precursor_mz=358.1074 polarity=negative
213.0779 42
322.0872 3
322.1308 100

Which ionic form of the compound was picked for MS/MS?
[M+Cl]-
Q: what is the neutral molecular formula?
C17H17N5O2
Main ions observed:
322.1308 C17H16N5O2-, 213.0779 C11H9N4O-
Proposed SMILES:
Cc1noc(C)c1CN1CC(O)=C(c2nc3ccccc3[nH]2)C1=N
Instrument:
Orbitrap ID-X
Which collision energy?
NCE 20%
